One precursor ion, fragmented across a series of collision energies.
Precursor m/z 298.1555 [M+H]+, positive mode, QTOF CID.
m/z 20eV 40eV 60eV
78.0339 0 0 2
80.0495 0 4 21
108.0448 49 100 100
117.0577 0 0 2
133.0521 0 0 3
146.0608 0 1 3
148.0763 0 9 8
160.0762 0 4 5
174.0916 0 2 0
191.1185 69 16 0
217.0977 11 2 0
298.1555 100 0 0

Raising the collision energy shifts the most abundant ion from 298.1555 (C17H20N3O2+) to 108.0448 (C6H6NO+).
Formula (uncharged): C17H19N3O2
Identify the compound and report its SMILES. Cc1c[nH]cc1C(=O)N1CC2CC(C1)c1cccc(=O)n1C2
